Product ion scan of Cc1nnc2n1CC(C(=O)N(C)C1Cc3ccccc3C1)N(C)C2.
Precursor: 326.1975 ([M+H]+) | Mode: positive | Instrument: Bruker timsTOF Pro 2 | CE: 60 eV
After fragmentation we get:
mz <- c(117.0705, 115.0550, 151.0983, 110.0718, 91.0549, 84.0563, 134.0717, 149.0829)
intensity <- c(100, 87, 77, 59, 35, 22, 19, 18)
label <- c("C9H9+", "C9H7+", "C7H11N4+", "C5H8N3+", "C7H7+", "C3H6N3+", "C7H8N3+", "C7H9N4+")
